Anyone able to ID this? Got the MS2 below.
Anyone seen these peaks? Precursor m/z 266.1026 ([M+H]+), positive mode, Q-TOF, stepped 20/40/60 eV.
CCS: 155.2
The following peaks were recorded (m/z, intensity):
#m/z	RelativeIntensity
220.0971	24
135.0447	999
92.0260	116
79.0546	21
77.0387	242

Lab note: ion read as [M+H]+, so M = 266.1026 - 1.0073 = 265.0953 Da.
Got 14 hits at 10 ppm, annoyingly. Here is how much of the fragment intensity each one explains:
C13H15NO5 +1.1 ppm, 100%
C6H13ClFN9 -5.0 ppm, 100%
C7H16N5O4P +5.0 ppm, 100%
Both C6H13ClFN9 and C13H15NO5 rationalize the MS/MS pattern to the same extent, and the correct formula is C13H15NO5 (+1.1 ppm, RDBE 7).
Here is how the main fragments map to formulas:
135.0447 C8H7O2+, loss of C5H9NO3; methylenedioxybenzyl or methoxybenzoyl
92.0260 C6H4O+, loss of C7H12NO4
77.0387 C6H5+, loss of C7H11NO5; phenyl
Identified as COc1ccccc1C(=O)NC1CCOC1C(=O)O (molecular formula C13H15NO5).
